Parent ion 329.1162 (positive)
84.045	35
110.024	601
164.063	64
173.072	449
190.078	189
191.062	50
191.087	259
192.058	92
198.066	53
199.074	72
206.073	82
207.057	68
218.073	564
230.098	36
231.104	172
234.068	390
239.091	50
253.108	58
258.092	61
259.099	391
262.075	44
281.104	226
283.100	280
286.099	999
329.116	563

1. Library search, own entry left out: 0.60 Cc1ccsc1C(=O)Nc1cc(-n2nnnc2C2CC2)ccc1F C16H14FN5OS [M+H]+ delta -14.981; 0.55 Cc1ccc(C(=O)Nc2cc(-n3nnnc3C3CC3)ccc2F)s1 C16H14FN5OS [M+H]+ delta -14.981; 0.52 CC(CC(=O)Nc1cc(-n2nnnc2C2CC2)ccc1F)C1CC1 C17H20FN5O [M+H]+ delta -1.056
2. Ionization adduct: [M+H]+
3. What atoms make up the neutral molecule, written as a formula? C15H13FN6O2
4. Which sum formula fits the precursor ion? C15H14FN6O2+
5. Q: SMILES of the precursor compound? Cc1cc(C(=O)Nc2ccc(F)c(-n3nnnc3C3CC3)c2)no1
6. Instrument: Bruker timsTOF Pro 2
7. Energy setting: 20 eV
8. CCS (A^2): 180.1
